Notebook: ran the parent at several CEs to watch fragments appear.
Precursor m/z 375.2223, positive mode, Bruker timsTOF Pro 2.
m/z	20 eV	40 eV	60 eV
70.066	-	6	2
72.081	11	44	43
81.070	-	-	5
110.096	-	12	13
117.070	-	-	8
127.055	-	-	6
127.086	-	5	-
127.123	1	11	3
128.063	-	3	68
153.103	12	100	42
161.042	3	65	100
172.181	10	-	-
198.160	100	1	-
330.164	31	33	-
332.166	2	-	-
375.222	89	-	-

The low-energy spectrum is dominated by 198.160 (C10H20N3O+), the high-energy spectrum by 161.042 (C10H9S+).
Ion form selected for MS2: [M+H]+. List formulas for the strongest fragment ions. 330.164 C18H24N3OS+; 198.160 C10H20N3O+; 161.042 C10H9S+; 153.103 C8H13N2O+; 127.123 C7H15N2+; 110.096 C7H12N+; 72.081 C4H10N+. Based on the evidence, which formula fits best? C20H30N4OS. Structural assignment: c1cccc2cc(C(C)NC(=O)NC3CCN(CCN(C)C)CC3)sc12.
